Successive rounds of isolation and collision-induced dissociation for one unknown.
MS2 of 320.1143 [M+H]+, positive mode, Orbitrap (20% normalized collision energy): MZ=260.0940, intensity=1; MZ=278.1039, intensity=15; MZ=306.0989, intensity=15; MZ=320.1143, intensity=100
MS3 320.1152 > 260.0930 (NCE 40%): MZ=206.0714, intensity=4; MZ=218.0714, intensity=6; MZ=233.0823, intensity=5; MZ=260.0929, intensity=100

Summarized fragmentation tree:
C17H14N5O2+ -(C2H4O2)-> C15H10N5+
Assigned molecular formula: C17H13N5O2. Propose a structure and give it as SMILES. COC(=O)c1cc2c([nH]c3ccccc32)c(-c2ccnc(N)n2)n1.
